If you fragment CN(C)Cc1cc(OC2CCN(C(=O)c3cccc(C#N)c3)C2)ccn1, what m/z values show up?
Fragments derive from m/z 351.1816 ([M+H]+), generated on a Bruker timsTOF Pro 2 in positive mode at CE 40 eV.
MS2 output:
mz_values = { 96.045,102.034,108.045,130.029,151.088,153.103,199.087 };
intensity_values = { 14,17,5,98,7,100,7 };
annotation = ["C5H6NO+","C7H4N+","C6H6NO+","C8H4NO+","C8H11N2O+","C8H13N2O+","C12H11N2O+"]
